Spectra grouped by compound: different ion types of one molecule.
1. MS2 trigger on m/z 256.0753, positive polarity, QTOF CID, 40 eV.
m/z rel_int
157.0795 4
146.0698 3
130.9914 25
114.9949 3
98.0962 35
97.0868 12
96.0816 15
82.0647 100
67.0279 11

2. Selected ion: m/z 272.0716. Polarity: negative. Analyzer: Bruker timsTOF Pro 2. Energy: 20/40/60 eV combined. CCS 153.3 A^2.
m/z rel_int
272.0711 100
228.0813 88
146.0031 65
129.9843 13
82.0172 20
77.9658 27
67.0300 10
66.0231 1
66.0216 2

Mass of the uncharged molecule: 273.0786 from 256.0753 as [M+H-H2O]+, 273.0789 from 272.0716 as [M-H]-.
1. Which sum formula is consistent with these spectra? C10H15N3O4S
2. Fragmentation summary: from the [M+H-H2O]+ precursor, 130.9914 C3H3N2O2S+; 98.0962 C6H12N+; 97.0868 C6H11N+; 96.0816 C6H10N+; 82.0647 C5H8N+
3. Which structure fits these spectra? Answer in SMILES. CCC1(C(=O)O)CCN(S(=O)(=O)c2cnc[nH]2)C1
